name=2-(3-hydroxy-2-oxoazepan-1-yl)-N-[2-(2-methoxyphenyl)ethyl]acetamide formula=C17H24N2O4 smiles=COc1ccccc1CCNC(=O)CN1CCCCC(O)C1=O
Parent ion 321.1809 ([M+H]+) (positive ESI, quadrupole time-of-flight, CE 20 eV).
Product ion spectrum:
170.082 999
142.087 314
114.092 67
Ion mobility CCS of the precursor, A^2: 175.8
